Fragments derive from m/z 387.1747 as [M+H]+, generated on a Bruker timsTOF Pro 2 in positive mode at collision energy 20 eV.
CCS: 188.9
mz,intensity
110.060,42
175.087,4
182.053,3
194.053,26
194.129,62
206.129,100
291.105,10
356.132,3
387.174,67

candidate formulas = C19H20F2N6O (+2.0 ppm), C11H27FN8O2S2 (-2.1 ppm), C18H25ClF2N4O (-2.8 ppm), C18H24F2N2O5 (+5.4 ppm); 99 CHNOPSFCl formulas within 10 ppm
formula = C19H20F2N6O
smiles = O=C1CC(CNc2ncnc3cc(F)c(F)cc23)C(c2cnn(C)c2C)N1C
